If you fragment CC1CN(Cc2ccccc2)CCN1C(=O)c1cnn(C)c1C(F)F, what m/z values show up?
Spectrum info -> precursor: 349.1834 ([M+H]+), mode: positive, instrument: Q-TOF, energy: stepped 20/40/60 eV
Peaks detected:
Abundant (above 30% of base peak): 159.0376 349.1843. Less abundant (5-30%): 91.0555 139.0311 141.0469 329.1783. Low abundance (below 5%): 190.0985 238.1234 257.1224.
CCS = 182.6
